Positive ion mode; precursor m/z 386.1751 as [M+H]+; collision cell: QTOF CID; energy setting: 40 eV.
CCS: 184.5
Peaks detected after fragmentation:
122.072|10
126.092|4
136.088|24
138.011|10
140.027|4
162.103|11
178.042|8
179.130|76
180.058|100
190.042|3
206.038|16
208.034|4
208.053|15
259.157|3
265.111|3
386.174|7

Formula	C20H24ClN5O
Smiles	O=C(C1CCN(c2ccccc2Cl)C1)N1CCCN(c2cccnn2)CC1
